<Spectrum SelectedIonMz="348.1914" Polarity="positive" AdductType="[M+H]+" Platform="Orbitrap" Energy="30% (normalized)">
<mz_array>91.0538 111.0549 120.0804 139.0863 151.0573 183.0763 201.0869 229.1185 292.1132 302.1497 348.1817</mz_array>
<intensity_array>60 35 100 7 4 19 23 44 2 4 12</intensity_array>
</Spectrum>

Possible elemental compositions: C15H29ClF3NO2 (+0.7 ppm), C18H25N3O4 (-1.1 ppm), C12H26N7O3P (+1.9 ppm), C11H25N9O2S (-3.1 ppm), C17H28F2NO2P (+4.5 ppm); 20 CHNOPSFCl formulas within 5 ppm. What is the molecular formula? C18H25N3O4. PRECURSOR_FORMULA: C18H26N3O4+. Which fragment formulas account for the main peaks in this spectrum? 302.1497 C16H20N3O3+; 229.1185 C10H17N2O4+; 201.0869 C8H13N2O4+; 183.0763 C8H11N2O3+; 139.0863 C7H11N2O+; 120.0804 C8H10N+; 111.0549 C5H7N2O+; 91.0538 C7H7+. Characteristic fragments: 91.0538 = benzyl/tropylium. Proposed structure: CCOC(=O)NN=C1CCN(Cc2ccccc2)CC1C(=O)OCC.
